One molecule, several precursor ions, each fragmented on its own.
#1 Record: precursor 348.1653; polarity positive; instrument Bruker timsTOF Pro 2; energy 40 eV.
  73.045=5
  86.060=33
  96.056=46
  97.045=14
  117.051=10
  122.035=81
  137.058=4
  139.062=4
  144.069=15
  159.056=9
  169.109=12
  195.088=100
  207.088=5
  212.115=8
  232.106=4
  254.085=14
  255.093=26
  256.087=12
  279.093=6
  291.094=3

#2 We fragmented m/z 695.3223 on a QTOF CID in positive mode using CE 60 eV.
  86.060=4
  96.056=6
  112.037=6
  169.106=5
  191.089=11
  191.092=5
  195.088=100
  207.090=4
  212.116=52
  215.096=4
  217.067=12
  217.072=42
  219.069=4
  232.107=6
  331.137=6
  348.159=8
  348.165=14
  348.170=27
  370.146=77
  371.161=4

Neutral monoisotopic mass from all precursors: 347.1580 from 348.1653 as [M+H]+, 347.1575 from 695.3223 as [2M+H]+.
- Formula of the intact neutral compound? C14H20F3N5O2
- Fragment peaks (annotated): from the [M+H]+ precursor, 195.088 C8H11N4O2+, 122.035 C5H4N3O+, 97.045 C6H6F+, 96.056 C4H6N3+, 86.060 C4H8NO+
- Suggested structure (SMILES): CN(C)C(=O)Cn1ccc(NC(=O)NC(C)(C2CC2)C(F)(F)F)n1
